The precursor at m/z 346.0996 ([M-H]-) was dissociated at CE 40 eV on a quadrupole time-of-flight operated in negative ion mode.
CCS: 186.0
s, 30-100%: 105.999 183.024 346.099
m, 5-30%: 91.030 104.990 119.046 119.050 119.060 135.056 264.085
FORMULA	C14H22ClN3O3S
SMILES	CCNc1ncc(S(=O)(=O)N(C)CC2CCCOC2)cc1Cl
